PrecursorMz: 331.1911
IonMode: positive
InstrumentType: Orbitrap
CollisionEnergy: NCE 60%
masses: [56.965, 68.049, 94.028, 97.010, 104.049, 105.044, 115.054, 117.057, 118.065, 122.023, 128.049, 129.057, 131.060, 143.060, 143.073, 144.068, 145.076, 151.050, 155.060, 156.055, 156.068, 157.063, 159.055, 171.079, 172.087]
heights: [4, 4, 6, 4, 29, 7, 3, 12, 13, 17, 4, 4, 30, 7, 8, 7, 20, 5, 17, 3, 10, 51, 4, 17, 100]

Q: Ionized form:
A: [M+H-H2O]+
Q: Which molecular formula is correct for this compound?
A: C21H24N4O
Q: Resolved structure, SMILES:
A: Cn1cc(CNCC2(O)CCCc3ccccc32)c(-c2ccncc2)n1
